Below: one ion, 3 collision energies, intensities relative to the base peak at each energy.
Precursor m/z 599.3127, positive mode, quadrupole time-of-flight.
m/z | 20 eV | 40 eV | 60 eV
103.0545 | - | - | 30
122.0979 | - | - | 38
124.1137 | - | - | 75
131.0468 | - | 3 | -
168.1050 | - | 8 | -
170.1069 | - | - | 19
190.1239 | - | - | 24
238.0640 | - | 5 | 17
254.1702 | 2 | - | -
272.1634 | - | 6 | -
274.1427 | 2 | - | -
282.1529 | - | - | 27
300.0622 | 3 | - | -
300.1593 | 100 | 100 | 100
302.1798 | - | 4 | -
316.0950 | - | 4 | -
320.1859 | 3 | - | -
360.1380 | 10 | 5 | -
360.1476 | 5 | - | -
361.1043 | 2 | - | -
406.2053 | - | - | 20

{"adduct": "[2M+H]+", "fragments": "300.1593 C18H22NO3+, 282.1529 C18H20NO2+, 190.1239 C12H16NO+, 124.1137 C8H14N+, 122.0979 C8H12N+, 103.0545 C8H7+", "formula": "C18H21NO3", "smiles": "OC(=O)C1CC2CCCCC2N1C(=O)C1Cc2ccccc21"}
